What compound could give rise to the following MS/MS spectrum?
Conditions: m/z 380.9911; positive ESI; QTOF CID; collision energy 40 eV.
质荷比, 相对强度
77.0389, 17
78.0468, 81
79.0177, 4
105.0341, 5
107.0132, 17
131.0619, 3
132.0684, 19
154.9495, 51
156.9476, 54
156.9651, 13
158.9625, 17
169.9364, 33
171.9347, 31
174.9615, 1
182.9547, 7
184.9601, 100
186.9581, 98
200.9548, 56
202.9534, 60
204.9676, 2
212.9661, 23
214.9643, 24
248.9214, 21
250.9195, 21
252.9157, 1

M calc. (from [M+H]+): 380.9911 - 1.0073 = 379.9838 Da
Allowing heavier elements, C15H13BrN2O3S fits at +2.1 ppm (RDBE 10).
Explaining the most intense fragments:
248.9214 C7H6BrO3S+, loss of C8H8N2
184.9601 C7H6BrO+, loss of C8H8N2O2S
169.9364 C6H3BrO+, loss of C9H11N2O2S
154.9495 C6H4Br+, loss of C9H10N2O3S
132.0684 C8H8N2+, loss of C7H6BrO3S
78.0468 C6H6+, loss of C9H8BrN2O3S
77.0389 C6H5+, loss of C9H9BrN2O3S; phenyl
Cleaved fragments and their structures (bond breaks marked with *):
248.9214 *S(=O)(=O)c1ccc(Br)c(OC)c1
184.9601 *c1ccc(Br)c(OC)c1
169.9364 *Oc1cc(*)ccc1Br
154.9495 *c1ccc(Br)c(*)c1
What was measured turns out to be c12ccccc1nc(C)n2S(=O)(=O)c1ccc(Br)c(OC)c1, i.e. C15H13BrN2O3S.
